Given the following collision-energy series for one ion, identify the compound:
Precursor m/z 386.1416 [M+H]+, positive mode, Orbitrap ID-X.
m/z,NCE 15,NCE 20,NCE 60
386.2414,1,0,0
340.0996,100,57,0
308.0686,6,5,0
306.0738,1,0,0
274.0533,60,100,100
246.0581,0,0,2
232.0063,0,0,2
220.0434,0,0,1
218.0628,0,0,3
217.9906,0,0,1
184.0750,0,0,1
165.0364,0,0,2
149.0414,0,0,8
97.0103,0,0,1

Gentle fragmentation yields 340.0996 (C19H18NO3S+) as the main ion, while stronger fragmentation makes 274.0533 (C14H12NO3S+) the main ion.
What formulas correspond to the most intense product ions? 340.0996 C19H18NO3S+; 274.0533 C14H12NO3S+
Determine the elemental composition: C21H23NO4S
Identify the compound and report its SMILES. CCOC(=O)c1c(N2C(=O)C3C4C=CC(C4)C3C2=O)sc2c1CCC(C)C2
